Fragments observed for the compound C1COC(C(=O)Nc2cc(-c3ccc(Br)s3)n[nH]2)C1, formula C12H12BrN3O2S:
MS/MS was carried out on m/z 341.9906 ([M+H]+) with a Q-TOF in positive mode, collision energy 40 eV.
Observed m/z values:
strong (>30%): 165.0368 243.9549
medium (5-30%): 71.0500 191.0166 253.9415
weak (<5%): 178.0456 199.9167 341.9900
CCS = 172.1
